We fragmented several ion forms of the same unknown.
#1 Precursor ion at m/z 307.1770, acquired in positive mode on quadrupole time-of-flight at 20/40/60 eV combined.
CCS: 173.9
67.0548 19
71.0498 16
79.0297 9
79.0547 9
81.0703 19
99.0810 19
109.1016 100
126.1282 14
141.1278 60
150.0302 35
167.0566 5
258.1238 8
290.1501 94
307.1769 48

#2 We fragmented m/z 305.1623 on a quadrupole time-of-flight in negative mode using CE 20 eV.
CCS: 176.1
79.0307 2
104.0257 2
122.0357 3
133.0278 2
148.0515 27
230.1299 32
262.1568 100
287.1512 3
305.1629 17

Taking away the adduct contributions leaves 306.1697 from 307.1770 as [M+H]+, 306.1696 from 305.1623 as [M-H]-.
FORMULA: C15H22N4O3
FRAGMENTS: from the [M+H]+ precursor, 290.1501 C15H20N3O3+; 150.0302 C6H4N3O2+; 141.1278 C9H17O+; 109.1016 C8H13+; 67.0548 C5H7+
SMILES: CCC1(CC)C(NC(=O)c2nccnc2C(N)=O)CC1OC
